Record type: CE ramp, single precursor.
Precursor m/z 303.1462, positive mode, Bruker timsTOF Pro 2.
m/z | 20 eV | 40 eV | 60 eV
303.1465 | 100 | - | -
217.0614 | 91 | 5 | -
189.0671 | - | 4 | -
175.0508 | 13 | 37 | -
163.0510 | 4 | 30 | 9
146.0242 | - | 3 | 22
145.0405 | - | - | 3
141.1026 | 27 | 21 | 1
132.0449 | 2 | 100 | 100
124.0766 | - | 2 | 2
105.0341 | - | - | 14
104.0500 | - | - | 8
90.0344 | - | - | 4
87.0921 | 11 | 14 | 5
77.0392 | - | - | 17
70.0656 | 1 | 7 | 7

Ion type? [M+H]+. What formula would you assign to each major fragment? 217.0614 C11H9N2O3+; 175.0508 C9H7N2O2+; 163.0510 C8H7N2O2+; 146.0242 C8H4NO2+; 141.1026 C7H13N2O+; 105.0341 C7H5O+; 87.0921 C4H11N2+; 77.0392 C6H5+. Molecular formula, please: C15H18N4O3. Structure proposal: NC1CCN(C(=O)CCn2c(=O)[nH]c(=O)c3ccccc32)C1.
